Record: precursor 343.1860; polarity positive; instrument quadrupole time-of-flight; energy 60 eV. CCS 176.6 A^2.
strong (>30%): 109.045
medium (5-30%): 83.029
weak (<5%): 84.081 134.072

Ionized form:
[M+H]+
Which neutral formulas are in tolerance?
C16H32ClFO2S (-2.4 ppm), C12H23ClN10 (-2.5 ppm), C17H27FN2O2S (+2.9 ppm), C15H27N4O3P (-9.8 ppm); 43 CHNOPSFCl formulas within 10 ppm
What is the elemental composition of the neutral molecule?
C17H27FN2O2S
Molecular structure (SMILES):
CCC(c1ccc(F)cc1)N1CCC(N(C)S(=O)(=O)CC)CC1
